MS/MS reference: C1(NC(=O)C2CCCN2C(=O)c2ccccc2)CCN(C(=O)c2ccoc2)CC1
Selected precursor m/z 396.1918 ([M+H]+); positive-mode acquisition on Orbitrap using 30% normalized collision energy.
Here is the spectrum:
70.0648 2 C4H8N+
105.0332 43 C7H5O+
174.0912 100 C11H12NO+
202.0862 14 C12H12NO2+
